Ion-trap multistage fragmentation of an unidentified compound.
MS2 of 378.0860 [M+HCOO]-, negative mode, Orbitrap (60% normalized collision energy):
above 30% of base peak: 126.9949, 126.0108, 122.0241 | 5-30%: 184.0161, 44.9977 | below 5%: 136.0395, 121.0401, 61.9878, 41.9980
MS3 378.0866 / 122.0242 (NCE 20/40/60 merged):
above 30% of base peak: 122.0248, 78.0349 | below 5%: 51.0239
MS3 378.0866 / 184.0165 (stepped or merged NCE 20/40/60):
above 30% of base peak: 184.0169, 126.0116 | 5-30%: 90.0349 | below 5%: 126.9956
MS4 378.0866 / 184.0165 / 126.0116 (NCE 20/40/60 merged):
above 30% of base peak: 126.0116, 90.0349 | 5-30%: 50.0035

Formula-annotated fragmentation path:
C17H17ClN3O5-, minus C9H10N2O3 gives C8H7ClNO2-, minus C2H2O2 gives C6H5ClN-
What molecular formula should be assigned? C16H16ClN3O3
Annotated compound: N-{2-[2-(2-Chloro-phenoxy)-acetylamino]-ethyl}-nicotinamide
Elucidated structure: O=C(COc1ccccc1Cl)NCCNC(=O)c1cccnc1
